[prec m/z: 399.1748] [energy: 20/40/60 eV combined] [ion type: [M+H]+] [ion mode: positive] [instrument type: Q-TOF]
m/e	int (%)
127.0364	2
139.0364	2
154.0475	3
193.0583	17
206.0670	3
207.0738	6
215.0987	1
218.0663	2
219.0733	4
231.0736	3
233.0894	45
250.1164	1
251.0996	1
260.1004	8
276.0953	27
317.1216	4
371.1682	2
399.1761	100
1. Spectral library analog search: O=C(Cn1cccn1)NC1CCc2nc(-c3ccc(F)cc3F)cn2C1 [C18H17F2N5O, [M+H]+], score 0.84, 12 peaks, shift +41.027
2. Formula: C20H20F2N6O
3. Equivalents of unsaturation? 13
4. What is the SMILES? O=C(NC1CCc2nc(-c3ccc(F)cc3F)cn2C1)c1cn(C2CCC2)nn1
5. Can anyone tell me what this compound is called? 1-cyclobutyl-N-[2-(2,4-difluorophenyl)-5H,6H,7H,8H-imidazo[1,2-a]pyridin-6-yl]-1H-1,2,3-triazole-4-carboxamide
